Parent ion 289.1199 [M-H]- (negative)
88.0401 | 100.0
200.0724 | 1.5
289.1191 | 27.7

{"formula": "C15H18N2O4", "fragments": "88.0401 C3H6NO2-", "smiles": "CC(NC(=O)Cc1ccc(N2CCCC2=O)cc1)C(=O)O", "instrument": "Bruker timsTOF Pro 2", "collision_energy": "20 eV", "ccs": "181.3"}
